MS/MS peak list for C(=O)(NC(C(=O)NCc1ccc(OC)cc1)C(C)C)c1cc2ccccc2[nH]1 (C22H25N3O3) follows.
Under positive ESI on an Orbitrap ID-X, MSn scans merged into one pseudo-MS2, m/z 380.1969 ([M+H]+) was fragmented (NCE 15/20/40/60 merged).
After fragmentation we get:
51.0229	6	C4H3+
52.0307	4	C4H4+
65.0385	5	C5H5+
77.0385	15	C6H5+
78.0463	46	C6H6+
89.0384	24	C7H5+
91.0541	15	C7H7+
95.0490	6	C6H7O+
106.0412	4	C7H6O+
116.0494	15	C8H6N+
121.0645	100	C8H9O+
144.0442	61	C9H6NO+
172.1120	3	C12H14N+
215.1177	23	C13H15N2O+
243.1123	19	C14H15N2O2+
264.1015	6
